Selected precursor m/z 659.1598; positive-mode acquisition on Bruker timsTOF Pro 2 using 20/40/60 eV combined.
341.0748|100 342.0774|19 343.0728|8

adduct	[2M+Na]+
formula	C13H16F2N2O3S
